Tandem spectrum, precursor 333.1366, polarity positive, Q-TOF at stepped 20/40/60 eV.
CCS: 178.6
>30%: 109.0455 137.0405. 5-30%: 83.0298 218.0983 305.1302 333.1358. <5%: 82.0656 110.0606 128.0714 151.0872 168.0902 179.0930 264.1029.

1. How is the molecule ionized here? [M+H]+
2. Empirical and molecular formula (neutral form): C16H17FN4O3
3. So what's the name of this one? (3R,4S)-3-(3-fluoro-4-methylbenzamido)-4-(1H-1,2,3-triazol-1-yl)cyclopentane-1-carboxylic acid
4. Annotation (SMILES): Cc1ccc(C(=O)NC2CC(C(=O)O)CC2n2ccnn2)cc1F
